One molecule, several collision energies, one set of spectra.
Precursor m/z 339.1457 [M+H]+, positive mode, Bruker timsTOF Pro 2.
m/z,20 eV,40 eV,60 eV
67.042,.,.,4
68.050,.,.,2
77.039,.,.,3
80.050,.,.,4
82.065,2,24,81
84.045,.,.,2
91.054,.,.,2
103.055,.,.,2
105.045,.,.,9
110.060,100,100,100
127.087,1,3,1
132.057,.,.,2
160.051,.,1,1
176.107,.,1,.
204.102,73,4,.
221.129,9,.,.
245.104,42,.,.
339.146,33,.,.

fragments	245.104 C12H13N4O2+; 204.102 C12H14NO2+; 110.060 C6H8NO+; 82.065 C5H8N+
formula	C18H18N4O3
name	4-cyano-N-[5-oxo-1-(2-phenoxyethyl)pyrrolidin-3-yl]-1H-pyrrole-2-carboxamide
smiles	N#Cc1c[nH]c(C(=O)NC2CC(=O)N(CCOc3ccccc3)C2)c1
